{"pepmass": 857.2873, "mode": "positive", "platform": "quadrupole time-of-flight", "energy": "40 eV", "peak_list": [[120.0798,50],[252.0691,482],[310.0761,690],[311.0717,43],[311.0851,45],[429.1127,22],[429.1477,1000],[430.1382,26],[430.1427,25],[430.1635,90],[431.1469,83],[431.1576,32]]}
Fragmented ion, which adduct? [2M+H]+
Assigned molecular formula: C22H24N2O5S
Which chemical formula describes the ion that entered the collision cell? C44H49N4O10S2+
Degrees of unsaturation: 12
Proposed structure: O=C(OCC(=O)N1CCc2ccccc21)c1ccc(S(=O)(=O)N2CCCCC2)cc1
